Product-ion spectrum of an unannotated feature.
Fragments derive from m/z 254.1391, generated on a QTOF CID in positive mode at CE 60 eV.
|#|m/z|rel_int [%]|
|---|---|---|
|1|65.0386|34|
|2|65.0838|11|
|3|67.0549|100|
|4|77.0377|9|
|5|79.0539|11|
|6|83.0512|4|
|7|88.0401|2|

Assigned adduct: [M+H]+. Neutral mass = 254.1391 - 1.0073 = 253.1318 Da.
9 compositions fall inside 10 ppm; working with C13H19NO4 (+1.6 ppm; RDBE 5).
MS2 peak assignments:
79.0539 C6H7+, loss of C7H13NO4
77.0377 C6H5+, loss of C7H15NO4
67.0549 C5H7+, loss of C8H13NO4
65.0386 C5H5+, loss of C8H15NO4
With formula C13H19NO4, the structure that explains the spectrum is O=C(O)CN(C(=O)C1CC=CC1)C1CCOCC1.
